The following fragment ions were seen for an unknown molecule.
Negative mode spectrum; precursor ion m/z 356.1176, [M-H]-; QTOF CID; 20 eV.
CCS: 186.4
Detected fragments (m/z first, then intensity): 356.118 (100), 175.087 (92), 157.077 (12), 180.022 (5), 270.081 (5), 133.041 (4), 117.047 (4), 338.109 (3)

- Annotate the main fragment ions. 180.022 C9H7ClNO-; 175.087 C10H11N2O-; 157.077 C10H9N2-
- Determine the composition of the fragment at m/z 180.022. C9H7ClNO-
- Single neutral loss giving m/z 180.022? C10H12N2O
- Neutral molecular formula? C19H20ClN3O2
- Functional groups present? amide; lactam; aniline nitrogen; benzene ring; aryl chloride
- Which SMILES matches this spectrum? Clc1ccc(NCC(=O)N2c3ccccc3NC(=O)C2(C)C)c(C)c1
